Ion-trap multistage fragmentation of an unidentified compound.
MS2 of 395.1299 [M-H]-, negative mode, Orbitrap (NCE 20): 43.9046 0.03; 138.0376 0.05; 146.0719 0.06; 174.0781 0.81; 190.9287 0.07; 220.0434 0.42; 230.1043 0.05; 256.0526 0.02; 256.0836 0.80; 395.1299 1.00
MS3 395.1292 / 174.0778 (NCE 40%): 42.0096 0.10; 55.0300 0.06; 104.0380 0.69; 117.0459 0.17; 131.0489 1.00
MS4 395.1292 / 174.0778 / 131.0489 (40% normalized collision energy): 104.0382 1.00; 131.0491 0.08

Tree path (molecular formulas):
C19H19N6O2S-, minus C11H11NO2S gives C8H8N5-, minus CH3N2 gives C7H5N3-
1. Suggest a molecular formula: C19H20N6O2S
2. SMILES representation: Cn1nnnc1-c1cccc(NC(=O)CCC(=O)N2CCc3sccc3C2)c1
